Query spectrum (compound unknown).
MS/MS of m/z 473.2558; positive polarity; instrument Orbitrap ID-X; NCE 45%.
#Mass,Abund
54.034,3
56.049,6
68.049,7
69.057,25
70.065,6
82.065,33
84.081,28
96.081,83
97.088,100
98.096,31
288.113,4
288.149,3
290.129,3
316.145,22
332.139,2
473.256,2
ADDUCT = [M+H]+
NEUTRAL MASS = 472.2474
FORMULA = C28H32N4O3
CLASS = Benzenoids > Phenol ethers
SMILES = C1=CCOCc2cc(ccc2OCCN2CCCC2)Nc2nccc(n2)-c2cccc(c2)COC1
NAME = Pacritinib
